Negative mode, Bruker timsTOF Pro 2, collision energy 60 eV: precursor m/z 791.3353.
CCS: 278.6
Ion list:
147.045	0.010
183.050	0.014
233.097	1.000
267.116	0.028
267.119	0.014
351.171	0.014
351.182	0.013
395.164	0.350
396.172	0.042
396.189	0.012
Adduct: [2M-H]-
Neutral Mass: 396.1719
Formula: C19H28N2O5S
Smiles: CC(C)c1ccc(C(=O)O)cc1S(=O)(=O)N1CCN(CC2CCOC2)CC1
